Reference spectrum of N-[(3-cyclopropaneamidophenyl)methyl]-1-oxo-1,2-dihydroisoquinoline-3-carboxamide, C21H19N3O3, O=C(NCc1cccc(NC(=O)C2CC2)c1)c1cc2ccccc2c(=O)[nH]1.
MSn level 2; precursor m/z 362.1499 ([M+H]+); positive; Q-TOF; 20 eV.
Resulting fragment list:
large (above 30% of base peak): 174.092 [C11H12NO+] 294.124 [C17H16N3O2+] 362.150 [C21H20N3O3+]. medium (5-30%): 106.066 [C7H8N+] 344.139 [C21H18N3O2+]. small (below 5%): 146.061 [C9H8NO+] 146.098 [C10H12N+] 240.066 277.098 [C17H13N2O2+].
